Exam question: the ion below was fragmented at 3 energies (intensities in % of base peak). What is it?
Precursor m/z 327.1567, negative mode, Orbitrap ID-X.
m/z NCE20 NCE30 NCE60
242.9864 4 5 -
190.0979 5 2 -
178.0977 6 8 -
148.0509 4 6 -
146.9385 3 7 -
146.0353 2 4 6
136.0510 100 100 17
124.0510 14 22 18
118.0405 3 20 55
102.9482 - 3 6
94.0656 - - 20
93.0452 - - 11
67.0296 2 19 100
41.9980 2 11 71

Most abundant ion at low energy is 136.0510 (C6H6N3O-); at high energy it is 67.0296 (C3H3N2-).
{"adduct": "[M-H]-", "fragments": "136.0510 C6H6N3O-, 124.0510 C5H6N3O-, 118.0405 C6H4N3-, 93.0452 C5H5N2-, 67.0296 C3H3N2-, 41.9980 CNO-", "formula": "C16H20N6O2", "smiles": "CNC(=O)c1ccn(C2CCCN(c3ccncc3C(N)=O)C2)n1"}
